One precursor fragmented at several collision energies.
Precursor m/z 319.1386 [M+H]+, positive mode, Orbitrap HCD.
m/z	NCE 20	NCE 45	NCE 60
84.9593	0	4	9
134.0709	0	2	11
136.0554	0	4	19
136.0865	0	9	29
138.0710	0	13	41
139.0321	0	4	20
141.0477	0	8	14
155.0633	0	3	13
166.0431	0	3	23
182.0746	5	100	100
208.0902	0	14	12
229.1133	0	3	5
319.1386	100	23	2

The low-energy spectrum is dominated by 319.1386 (C16H20FN4S+), the high-energy spectrum by 182.0746 (C8H12N3S+).
{"fragments": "208.0902 C10H14N3S+; 182.0746 C8H12N3S+; 166.0431 C7H8N3S+; 141.0477 C6H9N2S+; 139.0321 C6H7N2S+; 138.0710 C8H9FN+; 136.0865 C7H10N3+; 136.0554 C8H7FN+", "formula": "C16H19FN4S", "smiles": "CSc1ncc(C)c(N2CCN(c3ccc(F)cc3)CC2)n1"}
